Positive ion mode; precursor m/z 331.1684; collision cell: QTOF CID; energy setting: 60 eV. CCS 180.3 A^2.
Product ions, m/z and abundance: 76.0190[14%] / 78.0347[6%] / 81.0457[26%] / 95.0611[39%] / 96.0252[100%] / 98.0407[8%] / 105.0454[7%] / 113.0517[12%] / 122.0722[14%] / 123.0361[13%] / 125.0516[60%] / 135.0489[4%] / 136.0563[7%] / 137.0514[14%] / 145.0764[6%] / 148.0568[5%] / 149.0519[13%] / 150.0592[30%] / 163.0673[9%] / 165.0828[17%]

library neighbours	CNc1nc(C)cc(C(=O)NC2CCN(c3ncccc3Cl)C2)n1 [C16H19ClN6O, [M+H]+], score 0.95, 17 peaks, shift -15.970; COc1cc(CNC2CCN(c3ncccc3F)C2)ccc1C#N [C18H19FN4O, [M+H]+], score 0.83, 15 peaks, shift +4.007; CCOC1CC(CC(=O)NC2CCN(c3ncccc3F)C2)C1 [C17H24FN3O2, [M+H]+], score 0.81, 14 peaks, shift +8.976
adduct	[M+H]+
neutral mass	330.1604
formula	C16H19FN6O
fragments	150.0592 C8H7FN2+, 125.0516 C6H6FN2+, 96.0252 C5H3FN+
name	N-[1-(3-fluoropyridin-2-yl)pyrrolidin-3-yl]-6-methyl-2-(methylamino)pyrimidine-4-carboxamide
smiles	CNc1nc(C)cc(C(=O)NC2CCN(c3ncccc3F)C2)n1
